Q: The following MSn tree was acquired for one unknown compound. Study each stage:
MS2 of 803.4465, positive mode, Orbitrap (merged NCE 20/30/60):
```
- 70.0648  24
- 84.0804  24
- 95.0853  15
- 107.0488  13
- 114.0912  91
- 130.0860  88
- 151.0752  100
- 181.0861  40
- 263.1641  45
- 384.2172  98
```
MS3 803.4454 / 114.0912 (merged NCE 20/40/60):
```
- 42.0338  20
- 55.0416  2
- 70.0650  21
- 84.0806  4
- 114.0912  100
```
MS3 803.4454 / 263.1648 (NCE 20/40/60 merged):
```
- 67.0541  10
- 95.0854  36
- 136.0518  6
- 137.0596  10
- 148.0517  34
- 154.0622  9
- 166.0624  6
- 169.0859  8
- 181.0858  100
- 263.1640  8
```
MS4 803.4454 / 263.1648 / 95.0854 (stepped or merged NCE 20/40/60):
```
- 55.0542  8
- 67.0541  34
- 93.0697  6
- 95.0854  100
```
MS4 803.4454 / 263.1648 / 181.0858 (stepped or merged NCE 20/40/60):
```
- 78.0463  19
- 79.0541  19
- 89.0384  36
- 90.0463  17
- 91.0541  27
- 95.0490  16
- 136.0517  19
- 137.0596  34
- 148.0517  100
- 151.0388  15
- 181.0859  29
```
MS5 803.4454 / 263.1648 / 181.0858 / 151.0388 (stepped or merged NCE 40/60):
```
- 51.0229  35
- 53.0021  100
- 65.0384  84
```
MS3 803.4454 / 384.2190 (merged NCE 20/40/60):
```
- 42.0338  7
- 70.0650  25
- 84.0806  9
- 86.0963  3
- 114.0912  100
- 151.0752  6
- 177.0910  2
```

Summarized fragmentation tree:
C46H63N2O10+, minus C40H51NO9 gives C6H12NO+
C46H63N2O10+, minus C30H40N2O7 gives C16H23O3+, minus C9H12O3 gives C7H11+
C46H63N2O10+, minus C30H40N2O7 gives C16H23O3+, minus C6H10 gives C10H13O3+, minus C2H6 gives C8H7O3+
C46H63N2O10+, minus C23H33NO6 gives C23H30NO4+
Question: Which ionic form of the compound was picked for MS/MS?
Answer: [M+H]+
Question: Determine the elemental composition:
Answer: C46H62N2O10
Question: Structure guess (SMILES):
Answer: COc1ccc(CCC(OC(=O)C2CCCCN2C(=O)C(c2cc(OC)c(OC)c(OC)c2)C2CCCCC2)c2cccc(OCCN3CCOCC3)c2)cc1OC
Question: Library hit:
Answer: SAFit2
